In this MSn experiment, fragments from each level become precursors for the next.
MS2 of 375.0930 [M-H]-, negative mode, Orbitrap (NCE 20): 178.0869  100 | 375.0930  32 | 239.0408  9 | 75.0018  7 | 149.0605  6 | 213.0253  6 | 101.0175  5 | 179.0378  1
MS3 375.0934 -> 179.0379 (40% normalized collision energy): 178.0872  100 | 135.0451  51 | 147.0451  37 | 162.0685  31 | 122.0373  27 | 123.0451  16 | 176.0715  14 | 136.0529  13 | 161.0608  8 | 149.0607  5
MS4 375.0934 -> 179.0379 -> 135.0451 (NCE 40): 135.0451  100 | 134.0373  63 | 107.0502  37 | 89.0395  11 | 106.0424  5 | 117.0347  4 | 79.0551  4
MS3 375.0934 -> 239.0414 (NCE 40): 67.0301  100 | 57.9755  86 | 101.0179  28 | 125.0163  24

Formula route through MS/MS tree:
C19H20ClN2O2S- -(C8H8O2)-> C11H12ClN2S-
Formula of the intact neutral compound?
C19H21ClN2O2S
Assign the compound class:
Organoheterocyclic compounds > Benzazepines
Any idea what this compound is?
TO0A0464
Annotation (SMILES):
Oc1cc2c(cc1O)CN(C(=S)NCCc1ccc(Cl)cc1)CCC2
